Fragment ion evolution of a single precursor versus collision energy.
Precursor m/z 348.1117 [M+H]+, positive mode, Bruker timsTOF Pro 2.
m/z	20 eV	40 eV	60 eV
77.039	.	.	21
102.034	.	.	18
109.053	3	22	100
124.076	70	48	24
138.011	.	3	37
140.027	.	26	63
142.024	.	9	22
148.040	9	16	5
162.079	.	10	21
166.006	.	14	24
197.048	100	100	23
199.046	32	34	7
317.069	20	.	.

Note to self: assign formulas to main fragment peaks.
317.069 C16H14ClN2O3+, 197.048 C9H10ClN2O+, 166.006 C8H5ClNO+, 148.040 C8H6NO2+, 140.027 C7H7ClN+, 138.011 C7H5ClN+, 124.076 C7H10NO+, 102.034 C7H4N+
Candidate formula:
C17H18ClN3O3
What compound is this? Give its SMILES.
CNC(=O)c1ccc(Cl)c(NCC(=O)Nc2ccccc2OC)c1
